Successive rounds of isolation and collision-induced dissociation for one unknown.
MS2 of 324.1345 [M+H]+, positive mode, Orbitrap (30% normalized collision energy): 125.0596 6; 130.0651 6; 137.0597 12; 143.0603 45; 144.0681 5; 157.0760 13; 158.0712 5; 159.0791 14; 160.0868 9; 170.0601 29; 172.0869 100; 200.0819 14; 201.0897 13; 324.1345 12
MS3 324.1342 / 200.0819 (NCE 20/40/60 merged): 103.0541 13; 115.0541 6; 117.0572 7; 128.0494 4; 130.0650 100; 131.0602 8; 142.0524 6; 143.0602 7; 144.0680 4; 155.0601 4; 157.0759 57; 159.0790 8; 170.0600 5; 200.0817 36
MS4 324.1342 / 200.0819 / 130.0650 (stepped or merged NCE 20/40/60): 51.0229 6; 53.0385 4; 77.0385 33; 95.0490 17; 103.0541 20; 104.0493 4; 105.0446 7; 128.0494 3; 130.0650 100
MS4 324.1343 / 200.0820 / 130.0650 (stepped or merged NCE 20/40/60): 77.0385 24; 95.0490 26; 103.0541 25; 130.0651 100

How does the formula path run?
C18H18N3O3+, minus C7H8O2 gives C11H10N3O+
1. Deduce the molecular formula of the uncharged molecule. C18H17N3O3
2. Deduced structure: COc1ccccc1OCC(=O)NN=Cc1c[nH]c2ccccc12
3. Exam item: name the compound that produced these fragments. N'-[(E)-1H-indol-3-ylmethylidene]-2-(2-methoxyphenoxy)acetohydrazide
